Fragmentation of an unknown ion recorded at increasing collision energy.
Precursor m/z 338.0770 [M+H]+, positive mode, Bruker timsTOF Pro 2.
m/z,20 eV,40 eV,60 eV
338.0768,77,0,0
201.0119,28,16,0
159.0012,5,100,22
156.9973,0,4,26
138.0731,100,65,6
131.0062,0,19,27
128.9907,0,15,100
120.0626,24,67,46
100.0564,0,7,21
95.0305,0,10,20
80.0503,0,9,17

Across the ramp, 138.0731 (C5H10F2NO+) is the base peak at the low end and 128.9907 (C6H3ClF+) at the high end.
Can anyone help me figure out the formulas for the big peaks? 201.0119 C9H7ClFO2+, 159.0012 C7H5ClFO+, 138.0731 C5H10F2NO+, 131.0062 C6H5ClF+, 128.9907 C6H3ClF+, 120.0626 C5H8F2N+, 100.0564 C5H7FN+. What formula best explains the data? C14H15ClF3NO3. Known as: 3-(4-chloro-3-fluorophenoxy)-1-[4,4-difluoro-2-(hydroxymethyl)pyrrolidin-1-yl]propan-1-one. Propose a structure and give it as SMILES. O=C(CCOc1ccc(Cl)c(F)c1)N1CC(F)(F)CC1CO.
